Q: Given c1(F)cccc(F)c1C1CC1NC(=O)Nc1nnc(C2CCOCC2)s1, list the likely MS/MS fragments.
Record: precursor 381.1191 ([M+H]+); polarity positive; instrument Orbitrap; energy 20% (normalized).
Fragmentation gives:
BEGIN PEAKS
(170.0776, 448) (C9H10F2N+)
(186.0696, 999) (C7H12N3OS+)
(212.0490, 201) (C8H10N3O2S+)
(381.1190, 238) (C17H19F2N4O2S+)
END PEAKS
